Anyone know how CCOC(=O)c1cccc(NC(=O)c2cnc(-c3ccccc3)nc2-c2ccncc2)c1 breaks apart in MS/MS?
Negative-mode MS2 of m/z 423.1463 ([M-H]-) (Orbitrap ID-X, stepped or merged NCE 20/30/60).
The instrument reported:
- 232.087, 1.00
- 423.146, 0.35
- 231.079, 0.13
- 103.030, 0.11
- 102.034, 0.08
- 250.098, 0.07
- 129.045, 0.05
- 276.077, 0.03
